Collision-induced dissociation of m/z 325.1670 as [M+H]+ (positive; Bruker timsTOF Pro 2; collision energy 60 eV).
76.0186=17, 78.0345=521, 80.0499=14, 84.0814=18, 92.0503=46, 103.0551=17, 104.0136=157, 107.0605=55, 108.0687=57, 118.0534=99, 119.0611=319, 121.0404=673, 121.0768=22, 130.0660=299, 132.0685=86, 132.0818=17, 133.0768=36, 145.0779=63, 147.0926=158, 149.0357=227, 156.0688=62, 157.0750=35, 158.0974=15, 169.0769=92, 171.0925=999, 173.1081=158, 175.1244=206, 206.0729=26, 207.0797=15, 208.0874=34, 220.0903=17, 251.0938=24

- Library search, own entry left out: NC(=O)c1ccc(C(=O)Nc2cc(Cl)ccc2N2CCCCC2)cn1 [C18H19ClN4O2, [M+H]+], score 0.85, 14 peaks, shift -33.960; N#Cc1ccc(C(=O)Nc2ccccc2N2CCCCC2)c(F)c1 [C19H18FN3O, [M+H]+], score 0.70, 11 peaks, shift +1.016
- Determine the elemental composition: C18H20N4O2
- Calc. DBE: 11
- Annotation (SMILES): NC(=O)c1ccc(C(=O)Nc2ccccc2N2CCCCC2)cn1
